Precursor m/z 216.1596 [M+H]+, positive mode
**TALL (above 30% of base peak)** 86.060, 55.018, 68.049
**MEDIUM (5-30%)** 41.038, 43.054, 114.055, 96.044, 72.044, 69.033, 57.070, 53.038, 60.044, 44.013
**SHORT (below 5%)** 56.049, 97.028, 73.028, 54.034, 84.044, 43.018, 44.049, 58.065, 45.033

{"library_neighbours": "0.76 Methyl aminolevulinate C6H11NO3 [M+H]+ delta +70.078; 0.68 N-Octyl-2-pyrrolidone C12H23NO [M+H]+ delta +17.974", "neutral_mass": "215.1521", "formula": "C11H21NO3", "diagnostic_ions": "57.070 = butyl cation", "class": "Carboxylic acids and derivatives / Amino acids, peptides, and analogues", "smiles": "CCCCCCOC(=O)CCC(=O)CN", "name": "Hexaminolevulinate", "instrument": "Orbitrap ID-X", "collision_energy": "NCE 60%"}
